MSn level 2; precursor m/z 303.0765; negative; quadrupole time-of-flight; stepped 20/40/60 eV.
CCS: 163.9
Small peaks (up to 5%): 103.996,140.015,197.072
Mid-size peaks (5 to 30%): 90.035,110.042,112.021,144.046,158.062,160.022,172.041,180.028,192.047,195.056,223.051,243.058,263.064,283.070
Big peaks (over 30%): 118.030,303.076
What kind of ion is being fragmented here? [M-H]-. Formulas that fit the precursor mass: C13H12F4N2O2 (+0.9 ppm), C10H13F5N2O3 (-2.8 ppm), C11H17F4O3P (-4.5 ppm), C11H12N8OS (-5.6 ppm), C19H10F2N2 (+8.5 ppm); 61 CHNOPSFCl formulas within 10 ppm. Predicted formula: C13H12F4N2O2. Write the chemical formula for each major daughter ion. 283.070 C13H10F3N2O2-; 243.058 C13H8FN2O2-; 192.047 C10H7FNO2-; 180.028 C6H5F3NO2-; 158.062 C7H9FNO2-; 118.030 C7H4NO-; 110.042 C6H5FN-; 90.035 C6H4N-. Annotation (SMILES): C1(=O)CC(C(=O)Nc2ccccc2F)CN1CC(F)(F)F.
